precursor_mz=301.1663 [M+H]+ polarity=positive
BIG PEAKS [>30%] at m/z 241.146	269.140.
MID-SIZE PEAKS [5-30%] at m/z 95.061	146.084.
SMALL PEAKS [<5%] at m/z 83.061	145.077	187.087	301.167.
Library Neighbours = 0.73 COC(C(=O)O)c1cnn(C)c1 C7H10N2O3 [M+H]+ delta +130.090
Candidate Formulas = C16H20N4O2 (+1.3 ppm), C14H25N2O3P (-4.2 ppm), C15H25ClN2O2 (-4.8 ppm), C11H20F4N4O (+5.7 ppm); 26 CHNOPSFCl formulas within 10 ppm
Formula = C16H20N4O2
Name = 1-(methoxymethyl)-6-{[(1-methyl-1H-imidazol-5-yl)methyl]amino}-1,2,3,4-tetrahydroquinolin-2-one
Smiles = COCN1C(=O)CCc2cc(NCc3cncn3C)ccc21
Instrument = Bruker timsTOF Pro 2
Collision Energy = 20 eV
Ccs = 180.8
